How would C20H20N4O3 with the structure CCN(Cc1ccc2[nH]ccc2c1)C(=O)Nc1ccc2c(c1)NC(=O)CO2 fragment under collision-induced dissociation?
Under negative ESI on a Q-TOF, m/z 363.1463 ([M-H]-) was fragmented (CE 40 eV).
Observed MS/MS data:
- big peaks (over 30%): 121.0411
- mid-size peaks (5 to 30%): 163.0518; 94.0305
CCS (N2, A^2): 182.9
